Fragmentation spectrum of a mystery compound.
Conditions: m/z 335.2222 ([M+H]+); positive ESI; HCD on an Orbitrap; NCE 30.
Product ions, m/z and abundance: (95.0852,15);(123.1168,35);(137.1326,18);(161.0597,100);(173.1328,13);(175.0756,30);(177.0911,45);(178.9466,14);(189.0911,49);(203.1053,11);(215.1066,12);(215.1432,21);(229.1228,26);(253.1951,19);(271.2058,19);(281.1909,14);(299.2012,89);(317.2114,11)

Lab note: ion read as [M+H]+, so M = 335.2222 - 1.0073 = 334.2149 Da.
Candidates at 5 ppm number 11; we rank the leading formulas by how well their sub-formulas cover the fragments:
C20H30O4 +1.5 ppm, 66%
C13H30N6O2S -0.5 ppm, 39%
C14H31N4O3P +4.6 ppm, 29%
C11H24F2N10 -1.3 ppm, 18%
C21H26N4 -2.5 ppm, 18%
Alternative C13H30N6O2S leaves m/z 215.1432 unexplained; C20H30O4 annotates it as C15H19O+.
Fragment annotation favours C20H30O4, with a +1.5 ppm error and RDBE of 6.
Explained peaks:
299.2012 C20H27O2+, loss of two waters (H4O2)
271.2058 C19H27O+, loss of CH4O3
229.1228 C15H17O2+, loss of C5H14O2
215.1432 C15H19O+, loss of C5H12O3
189.0911 C12H13O2+, loss of C8H18O2
177.0911 C11H13O2+, loss of C9H18O2
175.0756 C11H11O2+, loss of C9H20O2
161.0597 C10H9O2+, loss of C10H22O2
123.1168 C9H15+, loss of C11H16O4
Each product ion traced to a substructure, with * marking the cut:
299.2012 *C1CCC(C)(C)C2CCC3C(C)C4=CC(=O)OC4(*)CC3C12C
Answer: 1,10a-dihydroxy-4,4,7,11b-tetramethyl-1,2,3,4a,5,6,6a,7,11,11a-decahydronaphtho[2,1-f][1]benzofuran-9-one; C20H30O4; CC1C2=CC(=O)OC2(O)CC2C1CCC1C(C)(C)CCC(O)C21C
Class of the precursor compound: Organoheterocyclic compounds / Naphthofurans
